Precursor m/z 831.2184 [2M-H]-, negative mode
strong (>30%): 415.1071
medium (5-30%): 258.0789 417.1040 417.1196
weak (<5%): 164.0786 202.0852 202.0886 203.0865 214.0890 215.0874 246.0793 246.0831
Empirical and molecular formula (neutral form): C21H21ClN2O5. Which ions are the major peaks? 415.1071 C21H20ClN2O5-. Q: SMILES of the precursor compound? COc1ccc(Cl)cc1N1CC(C(=O)NC(Cc2ccccc2)C(=O)O)CC1=O. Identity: 2-{[1-(5-chloro-2-methoxyphenyl)-5-oxopyrrolidin-3-yl]formamido}-3-phenylpropanoic acid. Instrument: Bruker timsTOF Pro 2. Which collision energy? 40 eV. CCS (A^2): 272.2.
